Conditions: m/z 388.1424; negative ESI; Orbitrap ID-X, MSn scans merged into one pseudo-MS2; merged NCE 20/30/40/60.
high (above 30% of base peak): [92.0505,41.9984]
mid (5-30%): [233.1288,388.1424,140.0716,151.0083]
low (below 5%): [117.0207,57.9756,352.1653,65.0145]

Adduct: [M+Cl]-
Neutral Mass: 353.1739
Formula: C20H23N3O3
Fragments: 233.1288 C13H17N2O2-, 92.0505 C6H6N-, 41.9984 CNO-
Diagnostic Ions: 41.9984 = cyanate
Smiles: O=C(Nc1ccccc1)NC1CCCC(OC(=O)Nc2ccccc2)C1
